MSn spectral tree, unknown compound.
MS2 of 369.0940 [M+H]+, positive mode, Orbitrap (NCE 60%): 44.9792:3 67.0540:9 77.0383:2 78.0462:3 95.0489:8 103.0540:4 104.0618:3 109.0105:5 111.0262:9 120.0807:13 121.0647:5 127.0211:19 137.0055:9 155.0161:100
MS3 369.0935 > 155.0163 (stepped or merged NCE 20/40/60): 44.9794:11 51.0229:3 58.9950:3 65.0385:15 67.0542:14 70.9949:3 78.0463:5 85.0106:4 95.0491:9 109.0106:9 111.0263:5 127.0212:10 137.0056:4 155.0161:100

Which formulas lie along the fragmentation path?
C16H21N2O4S2+ -(C9H14N2O2S)-> C7H7O2S+
- Composition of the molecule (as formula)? C16H20N2O4S2
- Structure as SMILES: c1cc(C(C)N(C)Cc2cc(C(=O)O)sc2C)ccc1S(N)(=O)=O
